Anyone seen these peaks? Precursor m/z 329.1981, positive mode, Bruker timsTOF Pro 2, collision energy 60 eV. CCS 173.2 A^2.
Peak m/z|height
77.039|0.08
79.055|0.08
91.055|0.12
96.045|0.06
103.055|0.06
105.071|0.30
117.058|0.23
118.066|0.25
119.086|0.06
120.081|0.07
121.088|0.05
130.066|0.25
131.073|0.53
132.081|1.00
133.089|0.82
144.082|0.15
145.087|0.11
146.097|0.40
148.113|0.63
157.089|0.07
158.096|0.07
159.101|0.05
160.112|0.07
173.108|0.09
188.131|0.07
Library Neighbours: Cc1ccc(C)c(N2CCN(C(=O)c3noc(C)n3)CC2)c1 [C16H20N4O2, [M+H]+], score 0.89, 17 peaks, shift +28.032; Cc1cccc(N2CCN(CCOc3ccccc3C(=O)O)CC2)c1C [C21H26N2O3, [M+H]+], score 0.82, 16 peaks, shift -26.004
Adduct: [M+H]+
Candidate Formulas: C13H27F3N4S (-0.1 ppm), C18H24N4O2 (+2.7 ppm), C23H24N2 (-9.5 ppm); 29 CHNOPSFCl formulas within 10 ppm
Formula: C18H24N4O2
Smiles: Cc1cc(CNC(=O)N2CCN(c3cccc(C)c3C)CC2)no1
